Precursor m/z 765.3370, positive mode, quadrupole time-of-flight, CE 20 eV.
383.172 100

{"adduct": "[2M+H]+", "formula": "C20H22N4O4"}
